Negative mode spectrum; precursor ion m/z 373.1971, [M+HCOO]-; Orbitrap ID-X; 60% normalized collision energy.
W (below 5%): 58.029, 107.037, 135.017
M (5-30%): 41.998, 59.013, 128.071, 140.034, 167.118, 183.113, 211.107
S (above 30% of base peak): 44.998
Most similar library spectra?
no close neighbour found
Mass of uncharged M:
328.1998
Formula:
C16H28N2O5
Compute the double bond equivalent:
4
Please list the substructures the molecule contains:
ester; amide; carbamate
SMILES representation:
CCCC(NC(=O)OC(C)(C)C)C(OC(C)=O)C(=O)NC1CC1
